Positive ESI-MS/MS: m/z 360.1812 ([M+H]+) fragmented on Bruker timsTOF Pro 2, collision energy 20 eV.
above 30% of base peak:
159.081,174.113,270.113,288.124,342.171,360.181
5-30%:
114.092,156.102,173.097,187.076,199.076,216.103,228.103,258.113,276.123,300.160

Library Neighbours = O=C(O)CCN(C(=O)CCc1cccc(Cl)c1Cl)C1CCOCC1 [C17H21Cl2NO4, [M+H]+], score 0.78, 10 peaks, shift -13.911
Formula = C20H25NO5
Fragments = 342.171 C20H24NO4+; 288.124 C16H18NO4+; 270.113 C16H16NO3+; 174.113 C8H16NO3+; 159.081 C11H11O+
Smiles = Cc1cc2occ(CC(=O)N(CCC(=O)O)C3CCOCC3)c2cc1C
